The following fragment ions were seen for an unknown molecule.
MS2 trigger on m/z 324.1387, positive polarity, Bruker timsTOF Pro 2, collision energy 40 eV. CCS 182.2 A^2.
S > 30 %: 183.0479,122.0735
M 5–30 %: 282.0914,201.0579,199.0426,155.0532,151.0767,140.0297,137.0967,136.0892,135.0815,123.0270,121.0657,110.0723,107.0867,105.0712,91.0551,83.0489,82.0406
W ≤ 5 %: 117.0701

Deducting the [M+H]+ adduct from the precursor gives 324.1387 - 1.0073 = 323.1314 Da.
Taking C15H21N3O3S from the 41 candidates at 10 ppm (+3.3 ppm error, RDBE 7).
Annotated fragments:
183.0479 C9H11O2S+, loss of C6H11N3O
155.0532 C8H11OS+, loss of C7H11N3O2
137.0967 C9H13O+, loss of C6H9N3O2S
123.0270 C7H7S+, loss of C8H15N3O3
105.0712 C8H9+, loss of C7H13N3O3S
Result: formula C15H21N3O3S, SMILES n1cc(NS(=O)(=O)c2ccc(OC)c(C)c2C)cn1C(C)C
